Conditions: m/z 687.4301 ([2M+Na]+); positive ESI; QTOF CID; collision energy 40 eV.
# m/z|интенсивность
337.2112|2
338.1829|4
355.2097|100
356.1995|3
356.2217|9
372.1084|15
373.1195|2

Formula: C18H28N4O2
Precursor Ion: C36H56N8NaO4+
Fragments: 355.2097 C18H28N4NaO2+
